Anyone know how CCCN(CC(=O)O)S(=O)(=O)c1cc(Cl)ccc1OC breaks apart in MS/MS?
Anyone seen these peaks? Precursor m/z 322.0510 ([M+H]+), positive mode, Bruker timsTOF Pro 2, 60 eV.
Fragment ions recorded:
strong (>30%): 111.000 [C6H4Cl+]
medium (5-30%): 74.016 [C6H2+] 75.023 [C6H3+] 77.039 [C6H5+] 97.992 125.987 139.006
weak (<5%): 93.034 [C6H5O+] 94.042 113.016 [C6H6Cl+] 129.011 [C6H6ClO+]
Collision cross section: 161.9
